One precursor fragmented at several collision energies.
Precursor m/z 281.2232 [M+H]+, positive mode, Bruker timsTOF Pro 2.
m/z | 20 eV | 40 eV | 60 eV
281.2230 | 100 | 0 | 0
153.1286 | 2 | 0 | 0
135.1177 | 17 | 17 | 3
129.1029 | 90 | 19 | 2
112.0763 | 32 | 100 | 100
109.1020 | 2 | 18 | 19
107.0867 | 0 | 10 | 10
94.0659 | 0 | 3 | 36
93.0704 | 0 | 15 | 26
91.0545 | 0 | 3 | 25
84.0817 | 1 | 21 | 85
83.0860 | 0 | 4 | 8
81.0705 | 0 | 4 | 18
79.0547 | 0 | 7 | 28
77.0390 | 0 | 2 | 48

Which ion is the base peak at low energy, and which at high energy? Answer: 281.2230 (C16H29N2O2+) and 112.0763 (C6H10NO+), respectively.
Question: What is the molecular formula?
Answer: C16H28N2O2
Question: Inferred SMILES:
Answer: C1CN(C(=O)CC(C)C2CCCCC2)CCC1C(N)=O
